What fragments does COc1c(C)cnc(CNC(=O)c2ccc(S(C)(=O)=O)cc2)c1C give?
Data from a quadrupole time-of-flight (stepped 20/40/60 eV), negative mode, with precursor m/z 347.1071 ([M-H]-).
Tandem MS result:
mz,intensity,formula
78.986,5,CH3O2S-
121.054,4,C7H7NO-
122.061,14,C7H8NO-
139.994,11,C6H4O2S-
147.057,4,C8H7N2O-
149.072,14,C8H9N2O-
155.017,30,C7H7O2S-
176.059,9,C9H8N2O2-
198.023,17,C8H8NO3S-
317.060,6,C15H13N2O4S-
332.083,14,C16H16N2O4S-
347.107,100,C17H19N2O4S-
